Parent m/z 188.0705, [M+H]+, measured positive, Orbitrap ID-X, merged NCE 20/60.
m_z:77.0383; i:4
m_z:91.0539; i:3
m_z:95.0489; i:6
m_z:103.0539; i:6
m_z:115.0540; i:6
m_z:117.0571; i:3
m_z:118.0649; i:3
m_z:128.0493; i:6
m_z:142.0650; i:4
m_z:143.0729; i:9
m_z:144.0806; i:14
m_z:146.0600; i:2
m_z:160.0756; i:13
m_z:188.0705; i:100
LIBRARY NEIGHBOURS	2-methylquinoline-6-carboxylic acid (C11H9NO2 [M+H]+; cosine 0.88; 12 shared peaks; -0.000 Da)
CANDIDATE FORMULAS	C11H9NO2 (-0.6 ppm), C6H10ClN5 (+4.0 ppm)
FORMULA	C11H9NO2
FRAGMENTS	160.0756 C10H10NO+; 144.0806 C10H10N+; 143.0729 C10H9N+; 142.0650 C10H8N+; 128.0493 C9H6N+; 77.0383 C6H5+
SMILES	Cc1cc(C(=O)O)c2ccccc2n1
